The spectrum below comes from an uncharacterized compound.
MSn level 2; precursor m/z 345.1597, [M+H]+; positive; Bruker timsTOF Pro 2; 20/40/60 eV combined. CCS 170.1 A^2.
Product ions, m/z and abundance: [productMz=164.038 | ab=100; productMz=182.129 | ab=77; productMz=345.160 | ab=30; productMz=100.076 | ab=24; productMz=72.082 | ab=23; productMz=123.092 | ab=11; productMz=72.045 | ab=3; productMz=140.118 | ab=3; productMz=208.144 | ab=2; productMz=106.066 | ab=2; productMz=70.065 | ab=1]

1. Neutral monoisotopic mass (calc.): 344.1518
2. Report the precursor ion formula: C14H25N4O4S+
3. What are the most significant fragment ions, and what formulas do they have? 182.129 C9H16N3O+, 164.038 C5H10NO3S+, 100.076 C5H10NO+
4. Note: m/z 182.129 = C9H16N3O+
5. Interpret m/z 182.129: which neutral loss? C5H9NO3S
6. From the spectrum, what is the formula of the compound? C14H24N4O4S
7. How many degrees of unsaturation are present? 5
8. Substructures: amide; sulfonamide; piperidine
9. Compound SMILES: Cc1nc(CC2CCCN(S(=O)(=O)C(C)C(=O)N(C)C)C2)no1
